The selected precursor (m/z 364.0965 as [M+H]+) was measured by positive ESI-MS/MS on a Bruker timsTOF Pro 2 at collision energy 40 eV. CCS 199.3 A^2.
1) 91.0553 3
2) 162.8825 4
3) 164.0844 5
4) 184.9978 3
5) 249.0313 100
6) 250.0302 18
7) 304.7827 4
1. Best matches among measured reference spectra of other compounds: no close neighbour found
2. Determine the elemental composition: C16H17N3O5S
3. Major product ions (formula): 249.0313 C11H9N2O3S+
4. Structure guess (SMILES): CS(=O)(=O)c1ccccc1-n1cc(C(=O)N2CCCC2C(=O)O)cn1
